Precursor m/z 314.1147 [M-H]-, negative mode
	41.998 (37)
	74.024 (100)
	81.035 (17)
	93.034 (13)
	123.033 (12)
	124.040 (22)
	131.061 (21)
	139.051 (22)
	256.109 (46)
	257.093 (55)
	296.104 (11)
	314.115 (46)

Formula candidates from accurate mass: C16H17N3O4 (+0.2 ppm), C9H23ClN5O3P (-2.3 ppm), C17H18FN3S (+4.5 ppm); 22 CHNOPSFCl formulas within 5 ppm
Elemental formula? C16H17N3O4
Inferred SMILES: CC(=NNC(=O)c1ccoc1C)c1ccccc1OCC(N)=O
Instrument: Orbitrap ID-X, MSn scans merged into one pseudo-MS2
Which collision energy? NCE 20/30/40/60 merged
